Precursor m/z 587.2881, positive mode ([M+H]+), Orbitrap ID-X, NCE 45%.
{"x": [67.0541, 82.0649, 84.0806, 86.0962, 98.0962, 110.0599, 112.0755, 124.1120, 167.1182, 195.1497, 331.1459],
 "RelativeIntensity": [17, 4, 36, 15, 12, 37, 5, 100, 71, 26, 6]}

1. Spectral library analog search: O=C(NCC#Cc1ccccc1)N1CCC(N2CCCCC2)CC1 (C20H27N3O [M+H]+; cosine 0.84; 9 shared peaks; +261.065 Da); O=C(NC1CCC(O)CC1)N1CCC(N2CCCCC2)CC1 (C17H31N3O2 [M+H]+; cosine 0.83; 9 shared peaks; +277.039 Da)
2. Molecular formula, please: C33H38N4O6
3. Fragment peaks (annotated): 167.1182 C9H15N2O+, 124.1120 C8H14N+, 110.0599 C6H8NO+
4. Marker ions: 84.0806 = tetrahydropyridinium (piperidine type)
5. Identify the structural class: Camptothecins
6. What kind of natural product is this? Alkaloids; Tryptophan alkaloids
7. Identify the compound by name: irinotecan
8. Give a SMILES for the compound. CCc1c2c(nc3ccc(OC(=O)N4CCC(N5CCCCC5)CC4)cc13)-c1cc3c(c(=O)n1C2)COC(=O)C3(O)CC
9. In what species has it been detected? Taiwanofungus camphoratus, Glycyrrhiza glabra
